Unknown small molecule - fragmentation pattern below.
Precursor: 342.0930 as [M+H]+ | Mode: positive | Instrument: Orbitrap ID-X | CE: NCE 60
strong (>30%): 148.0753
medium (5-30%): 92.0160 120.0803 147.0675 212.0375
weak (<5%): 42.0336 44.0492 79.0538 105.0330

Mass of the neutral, [M+H]+ basis: 342.0930 - 1.0073 = 341.0857 Da
Searched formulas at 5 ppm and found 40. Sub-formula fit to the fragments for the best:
C11H17F2N3O5S +0.1 ppm, 100%
C14H19N3O3S2 -3.1 ppm, 100%
C10H15N9OS2 +4.8 ppm, 100%
In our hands C14H19N3O3S2 and C10H15N9OS2 covered the product ions equally; we went with C14H19N3O3S2 (-3.1 ppm, RDBE 7).
Observed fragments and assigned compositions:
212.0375 C9H10NO3S+, loss of C5H10N2S
148.0753 C9H10NO+, loss of C5H10N2O2S2
147.0675 C9H9NO+, loss of C5H11N2O2S2
120.0803 C8H10N+, loss of C6H10N2O3S2
105.0330 C7H5O+, loss of C7H15N3O2S2; benzoyl
92.0160 C2H6NOS+, loss of C12H14N2O2S
Record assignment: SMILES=CCSC1=NCCN1C(=O)c1ccc(S(=O)(=O)N(C)C)cc1; formula=C14H19N3O3S2
